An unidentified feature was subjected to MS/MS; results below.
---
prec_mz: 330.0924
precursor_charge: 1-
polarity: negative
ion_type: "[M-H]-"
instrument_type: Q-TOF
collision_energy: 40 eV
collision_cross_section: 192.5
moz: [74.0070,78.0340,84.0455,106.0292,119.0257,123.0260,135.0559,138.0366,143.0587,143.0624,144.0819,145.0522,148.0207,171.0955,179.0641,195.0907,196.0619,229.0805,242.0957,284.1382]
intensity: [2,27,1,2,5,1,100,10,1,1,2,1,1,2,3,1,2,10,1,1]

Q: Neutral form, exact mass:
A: 331.0991
Q: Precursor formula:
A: C16H16N3O3S-
Q: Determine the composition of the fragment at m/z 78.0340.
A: C5H4N-
Q: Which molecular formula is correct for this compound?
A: C16H17N3O3S
Q: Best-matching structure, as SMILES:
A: Cc1nc2c(s1)C(N(C)C(=O)c1cccc(C(=O)O)n1)CCC2
